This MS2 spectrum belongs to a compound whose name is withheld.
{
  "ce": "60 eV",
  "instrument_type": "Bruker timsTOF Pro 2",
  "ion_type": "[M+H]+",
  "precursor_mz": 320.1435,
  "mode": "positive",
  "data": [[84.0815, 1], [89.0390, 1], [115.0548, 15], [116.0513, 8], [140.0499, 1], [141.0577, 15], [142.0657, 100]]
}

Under [M+H]+, neutral M equals 320.1435 - 1.0073 = 319.1362 Da.
Considering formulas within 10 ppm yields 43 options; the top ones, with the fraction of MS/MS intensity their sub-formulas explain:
C24H17N +0.4 ppm, 100%
C14H15F2N7 +1.6 ppm, 100%
C16H21N3O2S +2.4 ppm, 100%
C13H17N7O3 -9.6 ppm, 100%
Both C16H21N3O2S and C24H17N account for the product ions equally. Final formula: C16H21N3O2S (+2.4 ppm, RDBE 8).
Explained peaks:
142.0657 C10H8N+, loss of C6H14N2O2S
141.0577 C10H7N+, loss of C6H15N2O2S
116.0513 C5H10NS+, loss of C11H12N2O2
Annotation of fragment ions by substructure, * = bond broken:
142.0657 *Cc1cccc2cccnc12
141.0577 *Cc1cccc2cccnc12
Our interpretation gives methyl({1-[(quinolin-8-yl)methanesulfonyl]pyrrolidin-2-yl}methyl)amine (C16H21N3O2S): CNCC1CCCN1S(=O)(=O)Cc1cccc2cccnc12
